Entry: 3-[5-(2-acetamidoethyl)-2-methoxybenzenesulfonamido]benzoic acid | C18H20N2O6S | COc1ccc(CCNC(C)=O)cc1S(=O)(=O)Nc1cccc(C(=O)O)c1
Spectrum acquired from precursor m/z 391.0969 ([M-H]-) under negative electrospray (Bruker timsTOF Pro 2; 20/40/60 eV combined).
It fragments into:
masses = [391.098,347.107,261.046,197.084,168.996,92.050,268.121,91.042,196.076,274.054,105.034,260.038,245.051,267.113];
heights = [100,26,9,9,9,8,7,5,5,4,4,4,4,2];
